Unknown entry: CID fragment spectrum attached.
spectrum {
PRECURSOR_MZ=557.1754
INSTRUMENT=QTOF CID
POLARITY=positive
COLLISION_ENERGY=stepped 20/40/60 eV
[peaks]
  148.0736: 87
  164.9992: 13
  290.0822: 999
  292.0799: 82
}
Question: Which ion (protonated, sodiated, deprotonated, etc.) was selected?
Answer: [2M+Na]+
Question: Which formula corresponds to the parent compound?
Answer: C13H17NO3S
Question: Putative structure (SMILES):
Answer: c1scc(C)c1C(=O)N(CC(C)C(=O)O)C1CC1
Question: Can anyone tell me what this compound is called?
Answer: 3-[N-cyclopropyl-1-(4-methylthiophen-3-yl)formamido]-2-methylpropanoic acid
